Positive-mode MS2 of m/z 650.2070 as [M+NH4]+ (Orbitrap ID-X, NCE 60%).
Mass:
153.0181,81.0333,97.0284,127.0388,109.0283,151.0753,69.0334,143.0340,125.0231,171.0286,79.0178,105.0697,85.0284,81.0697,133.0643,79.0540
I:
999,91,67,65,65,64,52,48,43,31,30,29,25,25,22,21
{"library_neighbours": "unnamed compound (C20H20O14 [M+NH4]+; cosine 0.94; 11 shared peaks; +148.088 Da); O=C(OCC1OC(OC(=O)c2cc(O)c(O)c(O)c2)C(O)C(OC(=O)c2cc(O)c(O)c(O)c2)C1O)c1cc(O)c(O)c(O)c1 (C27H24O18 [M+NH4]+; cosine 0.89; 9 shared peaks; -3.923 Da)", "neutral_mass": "632.1741", "formula": "C30H32O15", "fragments": "153.0181 C7H5O4+; 97.0284 C5H5O2+; 81.0333 C5H5O+", "np_class": "Terpenoids > Monoterpenoids", "smiles": "CC12CC3(O)OC(O1)C1(COC(=O)c4ccccc4)C3CC21OC1OC(COC(=O)c2cc(O)c(O)c(O)c2)C(O)C(O)C1O", "name": "galloylpaeoniflorin", "main_genus": "Paeonia"}
